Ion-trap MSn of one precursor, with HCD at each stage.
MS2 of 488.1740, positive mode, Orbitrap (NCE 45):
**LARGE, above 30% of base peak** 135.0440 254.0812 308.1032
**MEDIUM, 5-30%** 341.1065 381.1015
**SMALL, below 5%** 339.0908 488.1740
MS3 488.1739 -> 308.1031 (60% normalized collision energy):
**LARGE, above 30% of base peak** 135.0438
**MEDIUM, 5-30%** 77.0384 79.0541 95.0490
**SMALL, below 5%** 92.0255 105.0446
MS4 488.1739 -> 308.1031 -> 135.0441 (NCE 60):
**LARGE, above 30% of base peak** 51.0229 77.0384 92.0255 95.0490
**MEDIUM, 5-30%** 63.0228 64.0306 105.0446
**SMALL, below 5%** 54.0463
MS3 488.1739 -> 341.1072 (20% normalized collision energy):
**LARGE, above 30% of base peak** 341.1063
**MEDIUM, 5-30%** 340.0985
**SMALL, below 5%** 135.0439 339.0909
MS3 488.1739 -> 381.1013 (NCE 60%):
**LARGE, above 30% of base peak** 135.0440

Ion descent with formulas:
C26H26N5O3S+ -(C7H9N)-> C19H17N4O3S+
Question: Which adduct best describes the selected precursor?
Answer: [M+H]+
Question: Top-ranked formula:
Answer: C26H25N5O3S
Question: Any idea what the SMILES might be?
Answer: COc1ccccc1C(=O)Nc1ccc(-c2nnc(SCC(=O)Nc3ccc(C)cc3)n2C)cc1
